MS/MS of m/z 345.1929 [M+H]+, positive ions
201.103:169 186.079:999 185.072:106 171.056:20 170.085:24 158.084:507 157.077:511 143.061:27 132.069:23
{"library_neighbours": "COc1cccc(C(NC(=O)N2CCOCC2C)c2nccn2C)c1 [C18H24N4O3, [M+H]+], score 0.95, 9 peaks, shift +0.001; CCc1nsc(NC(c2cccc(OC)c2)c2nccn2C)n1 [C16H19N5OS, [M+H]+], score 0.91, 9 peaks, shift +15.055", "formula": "C18H24N4O3", "precursor_ion": "C18H25N4O3+", "groups": "methoxy, urea, benzene ring, imidazole", "smiles": "COc1cccc(C(NC(=O)NCC2CCCO2)c2nccn2C)c1", "instrument": "Bruker timsTOF Pro 2", "collision_energy": "60 eV", "ccs": "182.0"}
